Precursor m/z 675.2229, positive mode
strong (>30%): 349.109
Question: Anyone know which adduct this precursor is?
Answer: [2M+Na]+
Question: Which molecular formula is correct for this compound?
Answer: C17H15FN4O2
Question: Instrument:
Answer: Bruker timsTOF Pro 2
Question: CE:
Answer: 20 eV
Question: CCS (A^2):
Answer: 247.0
